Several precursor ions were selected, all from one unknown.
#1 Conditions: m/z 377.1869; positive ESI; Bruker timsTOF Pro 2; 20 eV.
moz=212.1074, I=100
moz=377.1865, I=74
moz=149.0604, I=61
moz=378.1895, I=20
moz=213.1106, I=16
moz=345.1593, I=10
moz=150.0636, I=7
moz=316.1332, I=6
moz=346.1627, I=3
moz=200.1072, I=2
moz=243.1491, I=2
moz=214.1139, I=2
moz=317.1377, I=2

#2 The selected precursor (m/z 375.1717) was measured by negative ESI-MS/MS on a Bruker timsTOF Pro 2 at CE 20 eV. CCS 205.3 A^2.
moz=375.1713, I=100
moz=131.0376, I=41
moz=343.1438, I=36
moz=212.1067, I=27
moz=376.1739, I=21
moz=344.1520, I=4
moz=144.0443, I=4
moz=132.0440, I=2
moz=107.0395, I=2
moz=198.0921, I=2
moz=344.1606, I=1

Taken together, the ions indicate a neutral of 376.1796 from 377.1869 as [M+H]+, 376.1790 from 375.1717 as [M-H]-.
Give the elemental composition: C23H24N2O3. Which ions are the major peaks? from the [M+H]+ precursor, 345.1593 C22H21N2O2+; 316.1332 C21H18NO2+; 212.1074 C14H14NO+; 149.0604 C9H9O2+. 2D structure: COCc1ccccc1C(=O)NCc1ccc(Oc2cc(C)ccc2C)nc1.
